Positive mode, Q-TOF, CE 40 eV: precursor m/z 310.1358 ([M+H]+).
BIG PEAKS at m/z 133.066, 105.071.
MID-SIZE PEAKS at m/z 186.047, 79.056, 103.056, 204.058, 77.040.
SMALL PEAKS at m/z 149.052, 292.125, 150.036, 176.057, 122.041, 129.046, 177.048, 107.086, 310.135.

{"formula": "C18H16FN3O", "groups": "amide; benzene ring; pyrazole; aryl fluoride", "smiles": "Cc1cccc(C(=O)Nc2c[nH]nc2-c2ccccc2F)c1C"}
